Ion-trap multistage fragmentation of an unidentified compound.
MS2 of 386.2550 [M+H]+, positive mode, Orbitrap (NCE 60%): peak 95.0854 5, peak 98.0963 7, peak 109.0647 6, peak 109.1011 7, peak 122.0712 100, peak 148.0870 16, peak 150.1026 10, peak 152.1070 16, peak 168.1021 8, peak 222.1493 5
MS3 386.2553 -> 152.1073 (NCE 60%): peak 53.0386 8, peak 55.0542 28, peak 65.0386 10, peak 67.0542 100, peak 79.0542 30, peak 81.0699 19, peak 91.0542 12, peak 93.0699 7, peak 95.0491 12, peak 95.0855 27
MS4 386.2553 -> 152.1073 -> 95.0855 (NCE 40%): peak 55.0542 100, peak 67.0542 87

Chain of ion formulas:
C21H32N5O2+ -(C12H18N4O)-> C9H14NO+ -(C2H3NO)-> C7H11+
1. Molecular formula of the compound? C21H31N5O2
2. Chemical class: Diazinanes / Piperazines
3. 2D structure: O=C1CC2(CCCC2)CC(=O)N1CCCCN1CCN(c2ncccn2)CC1
4. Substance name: buspirone
